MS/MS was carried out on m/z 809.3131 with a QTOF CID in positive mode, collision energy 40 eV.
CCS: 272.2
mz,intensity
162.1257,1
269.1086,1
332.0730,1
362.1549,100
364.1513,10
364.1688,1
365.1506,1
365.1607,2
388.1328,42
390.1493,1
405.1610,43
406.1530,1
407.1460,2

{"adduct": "[2M+H]+", "formula": "C19H24N4O4S", "precursor_ion": "C38H49N8O8S2+", "groups": "amide; sulfonamide; urea; benzene ring", "smiles": "CCN(CC)S(=O)(=O)c1ccc(CNC(=O)c2cccc(NC(N)=O)c2)cc1", "name": "3-(carbamoylamino)-N-{[4-(diethylsulfamoyl)phenyl]methyl}benzamide"}
